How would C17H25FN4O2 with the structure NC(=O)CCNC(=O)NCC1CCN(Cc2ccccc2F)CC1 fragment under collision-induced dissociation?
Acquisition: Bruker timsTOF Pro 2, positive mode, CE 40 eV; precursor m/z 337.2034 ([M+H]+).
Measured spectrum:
**minor, ≤ 5 %** 89.071 96.082
**intermediate, 5–30 %** 72.045 139.088 206.135
**dominant, > 30 %** 109.045 249.140
